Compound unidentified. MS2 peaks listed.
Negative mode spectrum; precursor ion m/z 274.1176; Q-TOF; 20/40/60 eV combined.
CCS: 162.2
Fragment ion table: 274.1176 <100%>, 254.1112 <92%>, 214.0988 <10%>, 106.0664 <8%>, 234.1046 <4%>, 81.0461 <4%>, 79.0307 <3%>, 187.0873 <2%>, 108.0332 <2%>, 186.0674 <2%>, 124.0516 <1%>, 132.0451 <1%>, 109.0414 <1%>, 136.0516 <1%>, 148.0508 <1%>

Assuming [M-H]-, what neutral mass results? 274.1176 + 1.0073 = 275.1249 Da.
16 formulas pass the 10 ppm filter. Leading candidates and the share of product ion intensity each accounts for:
C12H16F3N3O +1.2 ppm, 86%
C14H20ClF2N -1.3 ppm, 75%
C9H17F4N3O2 -3.0 ppm, 81%
C10H21F3NO2P -4.8 ppm, 80%
C15H15F2N3 +5.4 ppm, 80%
Fragments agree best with C12H16F3N3O, which has 5 rings plus double bonds and a +1.2 ppm error.
Major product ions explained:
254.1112 C12H14F2N3O-, loss of hydrogen fluoride (FH)
234.1046 C12H13FN3O-, loss of F2H2
214.0988 C12H12N3O-, loss of F3H3
106.0664 C7H8N-, loss of C5H7F3N2O
81.0461 C4H5N2-, loss of C8H10F3NO
Parts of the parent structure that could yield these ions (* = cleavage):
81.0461 *c1n[nH]cc1C
These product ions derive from Cc1c[nH]nc1C(=O)N1CCC(CC(F)(F)F)CC1, molecular formula C12H16F3N3O.
